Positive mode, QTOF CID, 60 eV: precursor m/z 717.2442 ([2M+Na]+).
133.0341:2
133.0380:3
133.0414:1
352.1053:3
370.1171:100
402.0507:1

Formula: C20H17N3O3
Precursor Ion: C40H34N6NaO6+
Fragments: 370.1171 C20H17N3NaO3+
Smiles: O=C(CNC(=O)c1ccc(-c2ccccc2)cc1)Nc1cnccc1O
Name: 2-({[1,1'-biphenyl]-4-yl}formamido)-N-(4-hydroxypyridin-3-yl)acetamide
